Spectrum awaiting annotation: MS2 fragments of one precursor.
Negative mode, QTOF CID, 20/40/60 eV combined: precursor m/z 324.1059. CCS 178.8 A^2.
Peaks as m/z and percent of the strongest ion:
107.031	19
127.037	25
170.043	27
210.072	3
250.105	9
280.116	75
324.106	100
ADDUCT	[M-H]-
FRAGMENTS	280.116 C15H16F2NO2-; 170.043 C8H6F2NO-; 127.037 C7H5F2-
NEUTRAL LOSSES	CO2 (carbon dioxide) to 280.116
FORMULA	C16H17F2NO4
RDBE	8
SMILES	O=C(c1ccc(C(F)F)cc1)N1CC2COCCC2(C(=O)O)C1
